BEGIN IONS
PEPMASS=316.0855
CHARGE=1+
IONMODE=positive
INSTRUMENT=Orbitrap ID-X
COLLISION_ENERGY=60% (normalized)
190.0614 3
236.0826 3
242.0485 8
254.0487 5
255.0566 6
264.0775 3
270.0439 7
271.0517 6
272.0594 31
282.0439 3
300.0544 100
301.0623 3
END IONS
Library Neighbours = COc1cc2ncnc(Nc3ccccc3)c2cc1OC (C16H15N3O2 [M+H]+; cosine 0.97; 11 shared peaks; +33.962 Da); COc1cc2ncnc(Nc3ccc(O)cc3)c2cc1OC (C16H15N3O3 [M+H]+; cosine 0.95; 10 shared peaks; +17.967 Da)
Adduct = [M+H]+
Formula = C16H14ClN3O2
Fragments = 300.0544 C15H11ClN3O2+; 272.0594 C14H11ClN3O+; 270.0439 C14H9ClN3O+; 254.0487 C14H9ClN3+; 242.0485 C13H9ClN3+
Name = Tyrphostin
Smiles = n1cnc(Nc2cccc(Cl)c2)c2cc(OC)c(OC)cc12
